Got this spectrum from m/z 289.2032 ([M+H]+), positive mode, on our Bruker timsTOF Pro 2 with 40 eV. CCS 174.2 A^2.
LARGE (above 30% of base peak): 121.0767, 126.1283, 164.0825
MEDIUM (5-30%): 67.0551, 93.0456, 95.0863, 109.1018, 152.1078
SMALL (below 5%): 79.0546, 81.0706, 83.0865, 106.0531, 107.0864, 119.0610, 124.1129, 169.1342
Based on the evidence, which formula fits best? C16H24N4O. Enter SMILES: Cc1nccnc1CCNC(=O)N1CC2CCCCC2C1. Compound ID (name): N-[2-(3-methylpyrazin-2-yl)ethyl]-octahydro-1H-isoindole-2-carboxamide.
